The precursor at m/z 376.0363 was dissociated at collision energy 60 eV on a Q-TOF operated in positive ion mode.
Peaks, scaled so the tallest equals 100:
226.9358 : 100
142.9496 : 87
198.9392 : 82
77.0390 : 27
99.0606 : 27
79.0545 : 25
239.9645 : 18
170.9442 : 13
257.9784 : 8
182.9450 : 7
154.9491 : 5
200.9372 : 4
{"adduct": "[M+H]+", "neutral_mass": "375.0282", "precursor_ion": "C15H17BrF2NO3+", "fragments": "226.9358 C8H4BrO3+, 198.9392 C7H4BrO2+, 99.0606 C6H8F+, 79.0545 C6H7+, 77.0390 C6H5+", "diagnostic_ions": "77.0390 = phenyl", "formula": "C15H16BrF2NO3", "rdbe": "7", "groups": "carboxylic acid, amide, benzene ring, aryl bromide", "smiles": "CN(C(=O)c1cc(Br)cc(C(=O)O)c1)C1CCC(F)(F)CC1", "name": "3-bromo-5-[(4,4-difluorocyclohexyl)(methyl)carbamoyl]benzoic acid"}
